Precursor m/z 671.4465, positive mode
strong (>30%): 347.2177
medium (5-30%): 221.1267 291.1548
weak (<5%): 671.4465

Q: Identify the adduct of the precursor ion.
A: [2M+Na]+
Q: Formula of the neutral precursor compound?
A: C15H28N6O2
Q: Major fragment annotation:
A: 347.2177 C15H28N6NaO2+; 291.1548 C11H20N6NaO2+; 221.1267 C10H18N2NaO2+
Q: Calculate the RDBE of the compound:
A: 5
Q: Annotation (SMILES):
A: C1N(Cc2nnnn2C(C)(C)C)CCCC1(O)CC(=O)N(C)C
Q: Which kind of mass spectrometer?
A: Bruker timsTOF Pro 2
Q: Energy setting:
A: 20/40/60 eV combined
Q: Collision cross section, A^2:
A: 258.2
